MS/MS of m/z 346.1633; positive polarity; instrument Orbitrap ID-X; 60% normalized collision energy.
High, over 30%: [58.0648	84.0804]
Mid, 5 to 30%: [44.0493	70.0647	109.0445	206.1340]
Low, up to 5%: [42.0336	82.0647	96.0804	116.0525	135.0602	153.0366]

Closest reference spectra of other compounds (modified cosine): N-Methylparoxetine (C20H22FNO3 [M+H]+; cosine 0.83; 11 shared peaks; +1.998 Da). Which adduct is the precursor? [M+H]+. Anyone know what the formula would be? C20H24FNOS. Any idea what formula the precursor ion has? C20H25FNOS+. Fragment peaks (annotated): 84.0804 C5H10N+; 70.0647 C4H8N+; 58.0648 C3H8N+. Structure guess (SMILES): COc1ccc(SCC2CN(C)CCC2c2ccc(F)cc2)cc1.
